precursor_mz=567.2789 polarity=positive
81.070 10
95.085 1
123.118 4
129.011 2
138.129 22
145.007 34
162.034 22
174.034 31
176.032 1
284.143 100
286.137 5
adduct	[2M+H]+
formula	C13H21N3O2S
fragments	284.143 C13H22N3O2S+, 145.007 C4H5N2O2S+, 138.129 C9H16N+, 123.118 C9H15+, 81.070 C6H9+
rdbe	5
smiles	C1CCCCC12CCN(S(=O)(=O)c1cn(C)cn1)C2
instrument	Bruker timsTOF Pro 2
collision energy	60 eV
ccs	235.4
